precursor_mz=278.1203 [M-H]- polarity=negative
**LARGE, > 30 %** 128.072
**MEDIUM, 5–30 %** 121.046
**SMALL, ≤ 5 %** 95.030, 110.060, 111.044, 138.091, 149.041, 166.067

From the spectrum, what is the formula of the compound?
C15H18FNO3
Which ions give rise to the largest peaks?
166.067 C9H9FNO-, 149.041 C9H6FO-, 128.072 C6H10NO2-, 121.046 C8H6F-, 95.030 C6H4F-
Ring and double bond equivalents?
7
Proposed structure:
O=C(CCc1ccc(F)cc1)NC1CCC(C(=O)O)C1
Which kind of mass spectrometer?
Bruker timsTOF Pro 2
Energy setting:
40 eV
Collision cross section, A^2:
166.2
